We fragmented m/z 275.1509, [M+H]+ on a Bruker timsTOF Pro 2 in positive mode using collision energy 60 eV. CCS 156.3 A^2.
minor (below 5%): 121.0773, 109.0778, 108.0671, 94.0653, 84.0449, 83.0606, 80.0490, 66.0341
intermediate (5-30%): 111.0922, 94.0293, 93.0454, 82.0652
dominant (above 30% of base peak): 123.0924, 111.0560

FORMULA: C14H18N4O2
GROUPS: amide, phenol, pyridine, pyrazole
SMILES: Cc1nn(C)c(C)c1CCC(=O)Nc1ncccc1O
